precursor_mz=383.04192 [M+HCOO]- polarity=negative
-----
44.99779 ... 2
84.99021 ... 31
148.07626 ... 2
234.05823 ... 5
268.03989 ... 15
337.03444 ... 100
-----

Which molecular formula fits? C16H10ClF3N2O. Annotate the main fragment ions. 337.03444 C16H9ClF3N2O-, 84.99021 CF3O-. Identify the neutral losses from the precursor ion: CH2O2 (formic acid from the adduct) to 337.03444. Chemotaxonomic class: Aminoquinolines and derivatives. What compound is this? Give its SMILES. FC(F)(F)Oc1ccc(Nc2ccc3cccc(Cl)c3n2)cc1. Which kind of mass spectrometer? Orbitrap ID-X. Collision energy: merged NCE 15/20/60.
